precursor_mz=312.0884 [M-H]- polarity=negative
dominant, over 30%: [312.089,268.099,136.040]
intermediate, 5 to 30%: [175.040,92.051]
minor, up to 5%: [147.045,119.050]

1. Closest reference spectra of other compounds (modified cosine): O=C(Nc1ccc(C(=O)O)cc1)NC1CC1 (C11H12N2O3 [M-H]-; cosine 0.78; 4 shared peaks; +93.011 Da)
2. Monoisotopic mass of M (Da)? 313.0950
3. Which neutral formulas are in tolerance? C11H21Cl2N3O3 (-1.0 ppm), C9H17ClFN5O4 (+1.2 ppm), C17H15NO5 (+2.1 ppm), C15H17F2NO2S (+2.8 ppm), C15H14F3NO3 (+9.9 ppm); 50 CHNOPSFCl formulas within 10 ppm
4. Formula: C17H15NO5
5. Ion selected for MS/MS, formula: C17H14NO5-
6. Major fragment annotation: 268.099 C16H14NO3-; 175.040 C10H7O3-; 136.040 C7H6NO2-
7. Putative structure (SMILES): O=C(CCc1ccc2c(c1)OCO2)Nc1ccccc1C(=O)O
8. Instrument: Bruker timsTOF Pro 2
9. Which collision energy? 20 eV
10. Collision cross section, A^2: 171.9
